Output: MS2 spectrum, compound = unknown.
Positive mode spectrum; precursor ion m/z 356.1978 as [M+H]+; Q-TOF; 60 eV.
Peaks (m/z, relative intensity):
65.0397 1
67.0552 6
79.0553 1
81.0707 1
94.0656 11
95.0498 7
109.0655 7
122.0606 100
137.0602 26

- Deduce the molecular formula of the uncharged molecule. C20H25N3O3
- Identify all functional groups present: amide, piperazine, pyrrolidine, furan
- What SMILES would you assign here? Cc1oc(C)c(C(=O)N2CC3CC2CN3C(=O)c2cc(C)n(C)c2)c1C
